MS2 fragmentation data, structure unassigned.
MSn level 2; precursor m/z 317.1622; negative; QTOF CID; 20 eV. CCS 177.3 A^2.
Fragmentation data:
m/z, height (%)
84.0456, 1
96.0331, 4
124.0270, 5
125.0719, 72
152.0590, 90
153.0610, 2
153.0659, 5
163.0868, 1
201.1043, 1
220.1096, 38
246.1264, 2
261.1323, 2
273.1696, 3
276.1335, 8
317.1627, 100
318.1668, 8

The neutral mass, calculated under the [M-H]- assumption, is 317.1622 + 1.0073 = 318.1695 Da.
Accurate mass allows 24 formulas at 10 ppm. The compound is C16H22N4O3 (+0.9 ppm, 8 rings plus double bonds).
Candidate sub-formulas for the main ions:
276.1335 C14H18N3O3-, loss of acetonitrile (C2H3N)
152.0590 C7H8N2O2-, loss of C9H13N2O
125.0719 C6H9N2O-, loss of C10H12N2O2
124.0270 C5H4N2O2-, loss of C11H17N2O
96.0331 C4H4N2O-, loss of C12H17N2O2
The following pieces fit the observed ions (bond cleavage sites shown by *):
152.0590 *C(=O)Nc1c(C)noc1CC
125.0719 *Nc1c(C)noc1CC
124.0270 *C(=O)Nc1c(C)noc1*
96.0331 *Nc1c(C)noc1*
Identification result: (2R,3R)-N-(5-ethyl-3-methyl-1,2-oxazol-4-yl)-2-(1-methyl-1H-pyrazol-4-yl)oxane-3-carboxamide (C16H22N4O3) with SMILES CCc1onc(C)c1NC(=O)C1CCCOC1c1cnn(C)c1.
